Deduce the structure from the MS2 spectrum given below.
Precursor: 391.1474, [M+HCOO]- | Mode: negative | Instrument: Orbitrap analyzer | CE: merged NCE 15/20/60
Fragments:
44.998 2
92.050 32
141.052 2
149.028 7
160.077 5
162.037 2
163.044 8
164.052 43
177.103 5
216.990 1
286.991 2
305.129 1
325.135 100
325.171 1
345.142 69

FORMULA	C19H20F2N2O2
RDBE	10
SMILES	CC(C(=O)NC(C)(C)C(=O)Nc1ccccc1)c1c(F)cccc1F
NAME	2-(2,6-difluorophenyl)-N-[1-methyl-1-(phenylcarbamoyl)ethyl]propanamide
